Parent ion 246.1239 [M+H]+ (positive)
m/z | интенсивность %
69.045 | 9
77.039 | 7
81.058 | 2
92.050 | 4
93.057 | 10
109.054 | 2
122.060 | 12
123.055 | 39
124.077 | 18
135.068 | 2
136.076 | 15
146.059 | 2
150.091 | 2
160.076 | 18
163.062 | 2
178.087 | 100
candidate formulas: C13H15N3O2 (+0.8 ppm), C8H18F3N3S (-3.0 ppm), C8H15F4N3O (+6.1 ppm); 10 CHNOPSFCl formulas within 10 ppm
formula: C13H15N3O2
precursor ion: C13H16N3O2+
groups: amide; methoxy; benzene ring; pyrazole
smiles: COc1ccc(NC(=O)CCn2cccn2)cc1
instrument: Bruker timsTOF Pro 2
collision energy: stepped 20/40/60 eV
ccs: 156.3
